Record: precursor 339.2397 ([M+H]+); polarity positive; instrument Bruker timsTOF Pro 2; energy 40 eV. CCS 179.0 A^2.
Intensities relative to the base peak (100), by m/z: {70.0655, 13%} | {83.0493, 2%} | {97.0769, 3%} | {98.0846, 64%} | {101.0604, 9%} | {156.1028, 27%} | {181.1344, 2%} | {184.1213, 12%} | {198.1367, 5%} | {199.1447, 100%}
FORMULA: C17H30N4O3
SMILES: Cc1noc(C2CN(CCCCC(=O)OC(C)(C)C)CCN2C)n1
NAME: tert-butyl 5-[4-methyl-3-(3-methyl-1,2,4-oxadiazol-5-yl)piperazin-1-yl]pentanoate
